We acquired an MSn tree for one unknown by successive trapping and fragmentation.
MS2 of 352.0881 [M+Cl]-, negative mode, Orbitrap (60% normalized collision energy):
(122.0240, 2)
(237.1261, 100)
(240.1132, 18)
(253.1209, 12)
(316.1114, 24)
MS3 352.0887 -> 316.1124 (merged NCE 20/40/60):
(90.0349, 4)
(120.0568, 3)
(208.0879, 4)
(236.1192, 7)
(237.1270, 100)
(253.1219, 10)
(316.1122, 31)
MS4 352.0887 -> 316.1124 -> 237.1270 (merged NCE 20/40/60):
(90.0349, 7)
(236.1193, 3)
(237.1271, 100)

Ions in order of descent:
C16H19ClN3O2S- -(ClH)-> C16H18N3O2S- -(CH3O2S)-> C15H15N3-
Formula	C16H19N3O2S
Smiles	CCc1cc(Nc2ccc(S(C)(=O)=O)cc2)nc(C2CC2)n1
